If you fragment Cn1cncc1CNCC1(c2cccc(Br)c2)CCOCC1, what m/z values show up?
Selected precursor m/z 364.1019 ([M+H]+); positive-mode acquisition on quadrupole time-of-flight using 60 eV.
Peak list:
236.009/36
168.966/334
157.089/37
156.094/27
154.078/42
144.093/36
143.087/27
142.078/76
141.070/66
130.078/37
129.070/163
128.063/99
116.063/42
104.063/33
95.061/659
83.061/999
Ion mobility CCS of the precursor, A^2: 174.0
